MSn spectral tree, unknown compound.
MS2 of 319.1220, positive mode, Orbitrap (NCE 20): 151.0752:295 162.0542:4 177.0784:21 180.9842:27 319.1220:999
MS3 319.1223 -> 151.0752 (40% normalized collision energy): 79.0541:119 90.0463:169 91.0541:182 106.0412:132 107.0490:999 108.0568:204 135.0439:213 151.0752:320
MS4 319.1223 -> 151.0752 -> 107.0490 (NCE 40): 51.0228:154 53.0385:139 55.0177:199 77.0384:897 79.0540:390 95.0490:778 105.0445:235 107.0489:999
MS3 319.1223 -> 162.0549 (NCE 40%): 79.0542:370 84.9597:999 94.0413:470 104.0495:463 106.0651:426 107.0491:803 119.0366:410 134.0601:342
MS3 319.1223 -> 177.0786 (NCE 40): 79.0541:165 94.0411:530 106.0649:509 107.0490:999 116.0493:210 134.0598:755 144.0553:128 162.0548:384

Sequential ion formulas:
C15H19N4O2S+ -(C6H8N4S)-> C9H11O2+ -(C2H4O)-> C7H7O+
Adduct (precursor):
[M+H]+
What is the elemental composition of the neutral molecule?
C15H18N4O2S
Annotated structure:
COc1ccc(Cc2nn3c(C(C)C)nnc3s2)cc1OC
